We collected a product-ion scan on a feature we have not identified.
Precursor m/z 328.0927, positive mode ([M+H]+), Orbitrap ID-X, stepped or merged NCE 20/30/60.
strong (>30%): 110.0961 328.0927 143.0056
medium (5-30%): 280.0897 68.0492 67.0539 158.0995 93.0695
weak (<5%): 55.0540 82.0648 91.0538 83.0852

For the [M+H]+ case the neutral comes to 328.0927 - 1.0073 = 327.0854 Da.
Of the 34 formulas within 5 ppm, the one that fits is C16H19ClFNOS (-1.7 ppm, RDBE 7).
Explaining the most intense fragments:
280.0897 C15H16ClFNO+, loss of methanethiol (CH4S)
143.0056 C7H5ClF+, loss of C9H15NOS
110.0961 C7H12N+, loss of C9H8ClFOS
68.0492 C4H6N+, loss of C12H14ClFOS
67.0539 C5H7+, loss of C11H13ClFNOS
Annotated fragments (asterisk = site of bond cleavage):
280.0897 *C1CC2CCC(C1)N2C(=O)Cc1c(F)cccc1Cl
143.0056 *Cc1c(F)cccc1Cl
110.0961 *C1CC2CCC(C1)N2*
Spectrum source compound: CSC1CC2CCC(C1)N2C(=O)Cc1c(F)cccc1Cl, C16H19ClFNOS.
